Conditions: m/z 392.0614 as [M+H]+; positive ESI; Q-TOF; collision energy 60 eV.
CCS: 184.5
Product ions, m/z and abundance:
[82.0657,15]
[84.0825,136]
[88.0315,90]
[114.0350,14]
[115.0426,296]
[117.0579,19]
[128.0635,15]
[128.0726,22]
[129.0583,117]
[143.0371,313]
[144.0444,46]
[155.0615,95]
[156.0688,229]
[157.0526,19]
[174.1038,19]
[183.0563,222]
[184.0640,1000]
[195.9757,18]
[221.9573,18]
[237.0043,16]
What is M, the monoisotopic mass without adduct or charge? 391.0532
Precursor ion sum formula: C17H19BrN3O3+
Annotate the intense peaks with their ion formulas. 184.0640 C11H8N2O+, 183.0563 C11H7N2O+, 156.0688 C10H8N2+
Fragment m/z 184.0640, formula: C11H8N2O+
Proposed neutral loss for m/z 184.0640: C6H11BrNO2
Proposed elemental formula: C17H18BrN3O3
Ring/double-bond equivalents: 10
Which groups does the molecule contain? carboxylic acid, amide, benzene ring, pyrrolidine, pyrazole, aryl bromide
Proposed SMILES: Cc1cc(C(=O)N2CCC(C)(C(=O)O)C2)nn1-c1ccc(Br)cc1
